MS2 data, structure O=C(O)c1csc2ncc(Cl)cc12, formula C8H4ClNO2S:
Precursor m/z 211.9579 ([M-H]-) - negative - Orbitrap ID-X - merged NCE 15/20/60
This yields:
MZ:
104.9800,131.9910,167.9675,211.9574
abundance:
90,56,999,90
annotation:
-,C7H2NS-,C7H3ClNS-,C8H3ClNO2S-
